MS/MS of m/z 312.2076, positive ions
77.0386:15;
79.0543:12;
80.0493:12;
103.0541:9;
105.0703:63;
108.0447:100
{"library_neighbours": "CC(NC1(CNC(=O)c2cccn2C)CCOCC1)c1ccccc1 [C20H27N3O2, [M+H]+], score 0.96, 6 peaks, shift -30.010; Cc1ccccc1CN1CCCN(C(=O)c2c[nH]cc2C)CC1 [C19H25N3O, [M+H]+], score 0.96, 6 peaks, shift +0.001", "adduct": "[M+H]+", "neutral_mass": "311.1998", "candidate_formulas": "C11H27ClFN7 (+0.9 ppm), C19H25N3O (+1.8 ppm), C11H29N5O3S (+3.9 ppm); 16 CHNOPSFCl formulas within 10 ppm", "formula": "C19H25N3O", "fragments": "108.0447 C6H6NO+; 105.0703 C8H9+; 77.0386 C6H5+", "smiles": "Cc1ccccc1CN1CCC(NC(=O)c2cc[nH]c2C)CC1", "instrument": "Bruker timsTOF Pro 2", "collision_energy": "60 eV", "ccs": "175.5"}
